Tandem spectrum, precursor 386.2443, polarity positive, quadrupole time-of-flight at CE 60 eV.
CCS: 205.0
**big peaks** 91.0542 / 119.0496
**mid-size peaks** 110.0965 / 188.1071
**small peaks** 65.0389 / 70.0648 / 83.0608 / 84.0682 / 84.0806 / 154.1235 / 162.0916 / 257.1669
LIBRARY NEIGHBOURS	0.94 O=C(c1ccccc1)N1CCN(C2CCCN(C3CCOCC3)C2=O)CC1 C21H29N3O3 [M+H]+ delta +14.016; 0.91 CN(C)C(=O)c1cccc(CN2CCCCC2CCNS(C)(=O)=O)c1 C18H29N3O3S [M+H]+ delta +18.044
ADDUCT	[M+H]+
FORMULA	C22H31N3O3
DIAGNOSTIC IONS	84.0806 = tetrahydropyridinium (piperidine type)
SMILES	C1CN(C2CCCN(C3CCOCC3)C2=O)CCN1C(=O)c1cccc(C)c1
NAME	3-[4-(3-methylbenzoyl)piperazin-1-yl]-1-(oxan-4-yl)piperidin-2-one
